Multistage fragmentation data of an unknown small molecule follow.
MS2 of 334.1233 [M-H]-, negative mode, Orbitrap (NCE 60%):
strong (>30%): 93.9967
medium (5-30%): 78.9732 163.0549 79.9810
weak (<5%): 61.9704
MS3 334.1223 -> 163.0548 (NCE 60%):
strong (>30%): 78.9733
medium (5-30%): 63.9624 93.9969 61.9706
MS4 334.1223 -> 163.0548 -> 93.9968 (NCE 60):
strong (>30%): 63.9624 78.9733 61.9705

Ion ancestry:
C16H20N3O3S- -(C11H9NO)-> C5H11N2O2S- -(C4H7N)-> CH4NO2S-
Formula: C16H21N3O3S. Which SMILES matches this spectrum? C(C1CCCN1C(=O)NC1C2Cc3ccccc3C21)S(N)(=O)=O.
